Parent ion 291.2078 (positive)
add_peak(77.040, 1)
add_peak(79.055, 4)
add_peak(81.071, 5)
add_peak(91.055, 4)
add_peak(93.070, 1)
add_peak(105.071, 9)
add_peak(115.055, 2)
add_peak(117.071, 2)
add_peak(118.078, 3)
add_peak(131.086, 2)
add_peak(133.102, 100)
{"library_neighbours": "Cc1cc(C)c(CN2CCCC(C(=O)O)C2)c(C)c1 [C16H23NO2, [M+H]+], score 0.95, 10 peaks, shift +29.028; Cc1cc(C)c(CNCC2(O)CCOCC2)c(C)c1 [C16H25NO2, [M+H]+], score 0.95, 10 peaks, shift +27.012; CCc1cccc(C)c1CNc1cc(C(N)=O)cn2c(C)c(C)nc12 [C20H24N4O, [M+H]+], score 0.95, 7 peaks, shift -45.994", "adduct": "[M+H]+", "neutral_mass": "290.1994", "formula": "C17H26N2O2", "precursor_ion": "C17H27N2O2+", "fragments": "133.102 C10H13+, 105.071 C8H9+, 91.055 C7H7+, 81.071 C6H9+, 79.055 C6H7+", "smiles": "Cc1cc(C)c(CNC(=O)NC2CC(CCO)C2)c(C)c1", "instrument": "Bruker timsTOF Pro 2", "collision_energy": "40 eV"}
